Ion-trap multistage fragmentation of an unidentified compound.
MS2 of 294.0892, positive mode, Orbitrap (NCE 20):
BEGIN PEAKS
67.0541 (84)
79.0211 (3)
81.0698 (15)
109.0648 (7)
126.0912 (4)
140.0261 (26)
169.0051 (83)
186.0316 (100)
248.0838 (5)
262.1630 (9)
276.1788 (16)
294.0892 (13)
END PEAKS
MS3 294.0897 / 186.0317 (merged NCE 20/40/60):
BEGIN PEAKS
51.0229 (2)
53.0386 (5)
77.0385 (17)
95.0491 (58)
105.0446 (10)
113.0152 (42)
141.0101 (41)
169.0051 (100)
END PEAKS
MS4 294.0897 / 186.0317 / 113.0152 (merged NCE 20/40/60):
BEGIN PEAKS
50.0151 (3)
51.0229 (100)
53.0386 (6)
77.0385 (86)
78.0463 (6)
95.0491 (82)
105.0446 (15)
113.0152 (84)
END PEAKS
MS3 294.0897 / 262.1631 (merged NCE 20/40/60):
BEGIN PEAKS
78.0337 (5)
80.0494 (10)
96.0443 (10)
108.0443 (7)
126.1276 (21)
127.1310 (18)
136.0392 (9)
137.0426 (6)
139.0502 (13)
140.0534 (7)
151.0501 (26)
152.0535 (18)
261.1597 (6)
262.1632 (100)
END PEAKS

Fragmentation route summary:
C15H17ClNO3+, minus C7H8O gives C8H9ClNO2+, minus C2H3NO2 gives C6H6Cl+
1. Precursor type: [M+H]+
2. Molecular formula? C15H16ClNO3
3. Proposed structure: c1cc(Cl)ccc1C(NC(=O)CC1C=CCC1)C(=O)O
